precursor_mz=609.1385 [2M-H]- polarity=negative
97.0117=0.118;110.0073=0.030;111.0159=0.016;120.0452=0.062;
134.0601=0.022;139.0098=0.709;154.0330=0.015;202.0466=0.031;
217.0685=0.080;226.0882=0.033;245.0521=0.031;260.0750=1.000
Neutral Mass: 305.0722
Formula: C15H15NO4S
Fragments: 260.0750 C14H14NO2S-; 139.0098 C6H5NOS-; 120.0452 C7H6NO-; 97.0117 C5H5S-
Groups: carboxylic acid, amide, methoxy, benzene ring, thiophene
Smiles: COc1ccc(C(NC(=O)Cc2ccsc2)C(=O)O)cc1
Instrument: Bruker timsTOF Pro 2
Collision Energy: 60 eV
Ccs: 239.1
